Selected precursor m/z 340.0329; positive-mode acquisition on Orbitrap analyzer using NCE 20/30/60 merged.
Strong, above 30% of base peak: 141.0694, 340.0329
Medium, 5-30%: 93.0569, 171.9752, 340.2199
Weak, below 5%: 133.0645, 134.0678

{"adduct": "[M+H]+", "formula": "C18H14BrNO", "smiles": "c1ccc2cc(CC(=O)Nc3cccc(Br)c3)ccc2c1"}
